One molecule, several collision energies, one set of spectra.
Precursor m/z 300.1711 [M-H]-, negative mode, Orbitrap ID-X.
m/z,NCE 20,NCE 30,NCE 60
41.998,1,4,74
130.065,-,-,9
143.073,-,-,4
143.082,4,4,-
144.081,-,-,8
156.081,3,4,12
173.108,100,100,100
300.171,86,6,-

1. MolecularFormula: C17H23N3O2
2. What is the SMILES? Cc1cccc2[nH]cc(CCNC(=O)NC3CCOCC3)c12
